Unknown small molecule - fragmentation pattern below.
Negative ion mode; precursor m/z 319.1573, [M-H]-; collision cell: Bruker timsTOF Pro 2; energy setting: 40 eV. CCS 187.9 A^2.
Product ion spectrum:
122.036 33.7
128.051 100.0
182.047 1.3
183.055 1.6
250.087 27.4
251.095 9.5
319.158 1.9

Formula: C19H20N4O
Smiles: Cc1c(NC(=O)c2cnc3ccccc3c2)cnn1C1CCCC1
Name: N-(1-cyclopentyl-5-methyl-1H-pyrazol-4-yl)quinoline-3-carboxamide
